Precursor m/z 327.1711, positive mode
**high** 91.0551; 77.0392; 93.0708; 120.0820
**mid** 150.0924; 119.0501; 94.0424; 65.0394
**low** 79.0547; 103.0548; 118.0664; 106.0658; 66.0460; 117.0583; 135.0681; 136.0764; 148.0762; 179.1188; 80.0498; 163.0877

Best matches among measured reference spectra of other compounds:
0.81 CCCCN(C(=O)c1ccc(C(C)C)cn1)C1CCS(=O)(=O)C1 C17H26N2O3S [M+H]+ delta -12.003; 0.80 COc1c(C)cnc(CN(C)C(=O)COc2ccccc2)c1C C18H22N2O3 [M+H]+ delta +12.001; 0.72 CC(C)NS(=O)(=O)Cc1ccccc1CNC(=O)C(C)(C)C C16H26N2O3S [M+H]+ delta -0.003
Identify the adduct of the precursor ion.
[M+H]+
Possible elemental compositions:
C10H24FN6O3P (+2.1 ppm), C19H22N2O3 (+2.4 ppm), C17H24F2N2S (+3.1 ppm); 40 CHNOPSFCl formulas within 10 ppm
Molecular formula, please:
C19H22N2O3
Fragment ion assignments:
93.0708 C7H9+, 91.0551 C7H7+, 77.0392 C6H5+
Output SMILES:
COc1c(C)cnc(CN(C)C(=O)C2Cc3ccccc3O2)c1C
Instrument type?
Bruker timsTOF Pro 2
Energy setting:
60 eV
Collision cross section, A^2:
177.7
